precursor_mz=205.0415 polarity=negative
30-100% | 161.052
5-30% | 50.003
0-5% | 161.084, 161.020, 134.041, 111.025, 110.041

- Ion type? [M-H]-
- what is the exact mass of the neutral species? 206.0492
- Formula: C10H7FN2O2
- What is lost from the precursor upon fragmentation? CO2 (carbon dioxide) to 161.052
- Deduced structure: O=C(O)c1cc(F)ccc1-n1ccnc1
- Which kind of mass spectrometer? Orbitrap ID-X
- Collision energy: 20% (normalized)
